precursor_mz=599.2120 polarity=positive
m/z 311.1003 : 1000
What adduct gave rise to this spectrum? [2M+Na]+
Provide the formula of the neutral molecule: C15H16N2O4
Proposed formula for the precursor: C30H32N4NaO8+
What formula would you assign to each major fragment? 311.1003 C15H16N2NaO4+
Instrument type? Bruker timsTOF Pro 2
CE: 20 eV
CCS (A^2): 235.0
